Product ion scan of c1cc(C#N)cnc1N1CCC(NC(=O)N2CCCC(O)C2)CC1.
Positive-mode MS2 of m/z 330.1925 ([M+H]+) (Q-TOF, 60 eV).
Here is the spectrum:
up to 5%: [76.019 [C5H2N+] 82.029 [C4H4NO+] 120.056 [C6H6N3+] 121.040 [C6H5N2O+] 156.056 [C9H6N3+] 157.065 170.072 [C10H8N3+] 171.080]
5 to 30%: [82.066 [C5H8N+] 102.092 [C5H12NO+] 105.046 [C6H5N2+] 130.041 [C7H4N3+] 131.061 [C8H7N2+] 144.056 [C8H6N3+] 184.087 [C11H10N3+] 186.103 [C11H12N3+]]
over 30%: [84.082 [C5H10N+] 103.030 [C6H3N2+] 132.056 [C7H6N3+] 158.072 [C9H8N3+]]
CCS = 182.4
